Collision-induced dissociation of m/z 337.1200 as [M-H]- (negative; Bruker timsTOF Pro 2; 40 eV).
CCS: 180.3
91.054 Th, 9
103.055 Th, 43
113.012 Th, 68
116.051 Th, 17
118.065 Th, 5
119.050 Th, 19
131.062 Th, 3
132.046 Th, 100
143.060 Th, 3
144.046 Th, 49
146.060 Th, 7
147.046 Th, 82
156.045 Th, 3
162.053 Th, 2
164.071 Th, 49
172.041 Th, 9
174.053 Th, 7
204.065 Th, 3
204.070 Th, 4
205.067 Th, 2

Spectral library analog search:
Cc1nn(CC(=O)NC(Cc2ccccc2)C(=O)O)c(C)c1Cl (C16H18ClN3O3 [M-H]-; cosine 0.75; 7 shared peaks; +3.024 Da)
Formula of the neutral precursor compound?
C19H18N2O4
Top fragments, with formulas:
164.071 C9H10NO2-, 147.046 C9H7O2-, 144.046 C9H6NO-, 132.046 C8H6NO-, 113.012 C4H3NO3-
Give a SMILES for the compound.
N#CCc1ccc(OCC(=O)NC(Cc2ccccc2)C(=O)O)cc1
